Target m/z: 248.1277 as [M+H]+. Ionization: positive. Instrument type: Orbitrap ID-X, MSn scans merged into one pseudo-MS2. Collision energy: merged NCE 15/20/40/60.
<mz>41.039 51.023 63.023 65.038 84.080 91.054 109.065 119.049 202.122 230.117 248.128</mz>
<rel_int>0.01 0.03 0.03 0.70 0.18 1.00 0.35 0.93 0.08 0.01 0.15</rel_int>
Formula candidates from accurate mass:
C12H19F2NS (-0.8 ppm), C14H17NO3 (-1.7 ppm), C9H18ClN5O (+1.8 ppm), C8H18N5O2P (+2.5 ppm), C7H17N7OS (-4.5 ppm); 7 CHNOPSFCl formulas within 5 ppm
Identify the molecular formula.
C14H17NO3
Which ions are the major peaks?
119.049 C8H7O+; 91.054 C7H7+; 65.038 C5H5+
Proposed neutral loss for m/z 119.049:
C6H11NO2
Key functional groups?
carboxylic acid, amide, benzene ring, piperidine
Structure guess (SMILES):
c1ccc(C(=O)N2CCCCC2C(=O)O)cc1C
Proposed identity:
1-(3-METHYLBENZOYL)PIPERIDINE-2-CARBOXYLIC ACID
